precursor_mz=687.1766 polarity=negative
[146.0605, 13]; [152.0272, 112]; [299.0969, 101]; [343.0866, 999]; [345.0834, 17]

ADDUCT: [2M-H]-
NEUTRAL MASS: 344.0928
FORMULA: C18H17ClN2O3
RDBE: 11
SMILES: O=C(O)c1cccc(C(=O)N2CCN(c3cccc(Cl)c3)CC2)c1
INSTRUMENT: Bruker timsTOF Pro 2
COLLISION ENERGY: 20/40/60 eV combined
CCS: 266.4
